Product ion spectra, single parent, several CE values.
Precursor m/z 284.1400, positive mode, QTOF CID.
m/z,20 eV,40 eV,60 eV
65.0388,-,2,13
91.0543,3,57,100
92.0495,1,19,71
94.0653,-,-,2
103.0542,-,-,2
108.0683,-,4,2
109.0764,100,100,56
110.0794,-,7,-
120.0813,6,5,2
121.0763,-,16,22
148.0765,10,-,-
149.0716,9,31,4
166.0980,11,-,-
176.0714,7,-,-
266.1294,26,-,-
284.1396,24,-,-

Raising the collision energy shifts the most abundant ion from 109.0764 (C6H9N2+) to 91.0543 (C7H7+).
Which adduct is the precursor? [M+H]+
Propose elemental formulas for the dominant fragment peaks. 266.1294 C16H16N3O+, 166.0980 C8H12N3O+, 149.0716 C8H9N2O+, 148.0765 C9H10NO+, 121.0763 C7H9N2+, 109.0764 C6H9N2+, 92.0495 C6H6N+, 91.0543 C7H7+
Determine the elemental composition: C16H17N3O2
Tentative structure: C(=O)(Cc1ccccc1)NCC(=O)Nc1cc(C)ccn1
